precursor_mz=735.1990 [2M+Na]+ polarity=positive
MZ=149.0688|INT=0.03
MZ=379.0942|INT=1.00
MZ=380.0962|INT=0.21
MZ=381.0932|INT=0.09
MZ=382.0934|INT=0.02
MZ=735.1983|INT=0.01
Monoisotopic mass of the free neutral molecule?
356.1042
Identify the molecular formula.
C15H20N2O6S
Composition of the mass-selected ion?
C30H40N4NaO12S2+
What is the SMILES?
CNC(=O)C1(COC)CCCN1S(=O)(=O)c1ccc2c(c1)OCO2
MS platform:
Bruker timsTOF Pro 2
Which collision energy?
stepped 20/40/60 eV
Collision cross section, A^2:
272.6
